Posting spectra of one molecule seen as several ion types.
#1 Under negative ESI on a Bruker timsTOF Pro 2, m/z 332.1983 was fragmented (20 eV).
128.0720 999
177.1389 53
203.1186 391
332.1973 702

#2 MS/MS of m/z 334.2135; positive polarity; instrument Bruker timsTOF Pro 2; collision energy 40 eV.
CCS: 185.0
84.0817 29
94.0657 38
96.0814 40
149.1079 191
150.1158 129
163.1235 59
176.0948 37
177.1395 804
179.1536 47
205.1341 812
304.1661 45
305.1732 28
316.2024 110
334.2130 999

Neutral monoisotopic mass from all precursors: 333.2056 from 332.1983 as [M-H]-; 333.2062 from 334.2135 as [M+H]+.
Question: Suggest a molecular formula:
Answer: C18H27N3O3
Question: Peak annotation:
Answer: from the [M+H]+ precursor, 316.2024 C18H26N3O2+, 205.1341 C12H17N2O+, 177.1395 C11H17N2+, 150.1158 C9H14N2+, 149.1079 C9H13N2+
Question: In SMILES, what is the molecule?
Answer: CCC(C)c1nc(C)c(CC(=O)N2CCC(C)(C(=O)O)C2)c(C)n1
